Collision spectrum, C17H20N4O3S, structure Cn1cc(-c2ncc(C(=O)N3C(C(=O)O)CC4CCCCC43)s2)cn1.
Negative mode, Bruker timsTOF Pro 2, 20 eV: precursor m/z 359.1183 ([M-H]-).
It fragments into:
315.128,100.0;359.118,61.3;208.080,60.1;164.029,28.6
Collision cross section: 194.6
